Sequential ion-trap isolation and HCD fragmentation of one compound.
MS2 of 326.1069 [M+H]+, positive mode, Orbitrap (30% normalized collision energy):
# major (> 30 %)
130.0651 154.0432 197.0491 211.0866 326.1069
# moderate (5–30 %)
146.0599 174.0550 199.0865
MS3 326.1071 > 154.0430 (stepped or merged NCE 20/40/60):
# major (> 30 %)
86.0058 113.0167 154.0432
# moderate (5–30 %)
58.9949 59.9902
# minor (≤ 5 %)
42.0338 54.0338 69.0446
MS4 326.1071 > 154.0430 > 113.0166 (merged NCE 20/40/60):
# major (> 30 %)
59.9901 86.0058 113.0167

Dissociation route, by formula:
C16H16N5OS+ -(C10H8N2O)-> C6H8N3S+ -(C2H3N)-> C4H5N2S+
{"formula": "C16H15N5OS", "smiles": "Cc1nnc(N2CC(NC(=O)c3ccc4ccccc4n3)C2)s1"}
